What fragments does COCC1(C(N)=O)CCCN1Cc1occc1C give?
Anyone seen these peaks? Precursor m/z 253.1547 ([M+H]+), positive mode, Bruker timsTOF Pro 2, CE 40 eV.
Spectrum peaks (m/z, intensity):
MINOR (0-5%) | 110.0596 [C6H8NO+],65.0380 [C5H5+],80.0502 [C5H6N+],85.0643 [C5H9O+],112.0751 [C6H10NO+],84.0808 [C5H10N+]
MODERATE (5-30%) | 82.0654 [C5H8N+],67.0544 [C5H7+]
MAJOR (30-100%) | 95.0494 [C6H7O+],114.0915 [C6H12NO+]
